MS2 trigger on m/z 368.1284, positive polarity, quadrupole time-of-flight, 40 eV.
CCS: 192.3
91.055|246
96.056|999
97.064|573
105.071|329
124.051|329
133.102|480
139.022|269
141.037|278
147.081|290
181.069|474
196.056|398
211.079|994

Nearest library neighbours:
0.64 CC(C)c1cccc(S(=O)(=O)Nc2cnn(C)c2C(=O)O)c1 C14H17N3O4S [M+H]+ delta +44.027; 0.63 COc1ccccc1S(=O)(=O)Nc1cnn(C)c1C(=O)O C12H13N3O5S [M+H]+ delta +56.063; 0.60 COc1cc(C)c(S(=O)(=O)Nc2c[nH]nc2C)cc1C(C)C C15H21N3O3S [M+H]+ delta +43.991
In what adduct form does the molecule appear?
[M+H]+
Provide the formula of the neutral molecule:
C16H21N3O5S
Structure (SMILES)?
COc1ccc(C(C)(C)C)cc1S(=O)(=O)Nc1cnn(C)c1C(=O)O
